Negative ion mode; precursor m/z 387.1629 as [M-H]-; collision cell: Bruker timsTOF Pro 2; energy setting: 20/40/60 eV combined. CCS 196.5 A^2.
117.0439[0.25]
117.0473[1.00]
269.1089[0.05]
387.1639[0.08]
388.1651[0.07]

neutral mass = 388.1699
formula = C23H21FN4O
smiles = O=C(NCc1ccccc1)NC(Cn1cnc2ccccc21)c1ccc(F)cc1
